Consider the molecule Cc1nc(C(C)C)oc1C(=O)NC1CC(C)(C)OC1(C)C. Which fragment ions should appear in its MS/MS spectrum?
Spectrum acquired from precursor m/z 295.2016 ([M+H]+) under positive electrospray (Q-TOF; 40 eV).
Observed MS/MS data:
295.2024 17
277.1918 5
239.1399 54
237.1609 24
221.1288 19
169.0980 59
168.1018 5
154.0791 11
152.0713 44
151.0873 5
126.0919 100
125.0828 10
124.0761 18
111.0683 46
110.0606 19
109.1013 4
86.0965 17
84.0445 26
82.0287 4
70.0652 8
